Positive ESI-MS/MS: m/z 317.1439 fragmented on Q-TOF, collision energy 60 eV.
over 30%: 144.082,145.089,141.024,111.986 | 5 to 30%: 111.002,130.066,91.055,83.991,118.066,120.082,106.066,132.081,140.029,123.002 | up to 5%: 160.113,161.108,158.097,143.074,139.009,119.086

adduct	[M+H]+
formula	C16H20N4OS
smiles	c1ccc2c(c1)N(C)CC(C)N(C(=O)c1csc(CN)n1)C2
